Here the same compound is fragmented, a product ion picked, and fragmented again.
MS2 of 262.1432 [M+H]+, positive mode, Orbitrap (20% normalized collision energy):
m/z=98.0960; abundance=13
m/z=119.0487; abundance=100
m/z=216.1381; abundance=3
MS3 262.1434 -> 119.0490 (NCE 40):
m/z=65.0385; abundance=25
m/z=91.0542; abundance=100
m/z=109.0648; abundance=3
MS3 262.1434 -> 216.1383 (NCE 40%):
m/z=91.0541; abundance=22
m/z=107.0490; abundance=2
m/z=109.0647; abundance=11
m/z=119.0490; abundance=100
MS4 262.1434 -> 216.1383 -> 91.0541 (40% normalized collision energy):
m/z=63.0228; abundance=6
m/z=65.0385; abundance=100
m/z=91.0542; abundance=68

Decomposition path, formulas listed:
C15H20NO3+ -(C7H13NO2)-> C8H7O+
C15H20NO3+ -(CH2O2)-> C14H18NO+ -(C7H11NO)-> C7H7+
MolecularFormula:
C15H19NO3
SMILES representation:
Cc1ccccc1C(=O)NC1(C(=O)O)CCCCC1
Any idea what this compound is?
1-(2-methylbenzamido)cyclohexane-1-carboxylic acid
